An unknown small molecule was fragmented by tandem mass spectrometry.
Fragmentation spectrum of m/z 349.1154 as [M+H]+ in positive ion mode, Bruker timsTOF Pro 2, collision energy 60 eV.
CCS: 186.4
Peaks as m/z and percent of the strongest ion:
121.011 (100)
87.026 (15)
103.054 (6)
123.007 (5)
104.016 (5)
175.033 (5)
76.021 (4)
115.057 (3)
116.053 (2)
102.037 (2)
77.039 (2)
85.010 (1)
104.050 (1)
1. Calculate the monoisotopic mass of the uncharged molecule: 348.1079
2. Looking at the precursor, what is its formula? C16H21N4OS2+
3. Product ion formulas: 175.033 C9H7N2S+, 104.016 C3H6NOS+, 87.026 C4H7S+, 76.021 C2H6NS+
4. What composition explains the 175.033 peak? C9H7N2S+
5. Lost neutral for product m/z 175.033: C7H14N2OS
6. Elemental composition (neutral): C16H20N4OS2
7. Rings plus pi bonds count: 9
8. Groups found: urea; thioether; benzene ring
9. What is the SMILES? s1c(CNC(=O)N2CCSC(C)C2C)nnc1-c1ccccc1
